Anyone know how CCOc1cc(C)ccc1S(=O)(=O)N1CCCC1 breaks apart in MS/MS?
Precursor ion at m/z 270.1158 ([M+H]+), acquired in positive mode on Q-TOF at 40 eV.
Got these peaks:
0-5% | 70.066 [C4H8N+]
5-30% | 77.039 [C6H5+] / 79.054 [C6H7+] / 91.055 [C7H7+] / 123.044 / 135.081 [C9H11O+]
30-100% | 107.049 [C7H7O+]
CCS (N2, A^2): 159.3
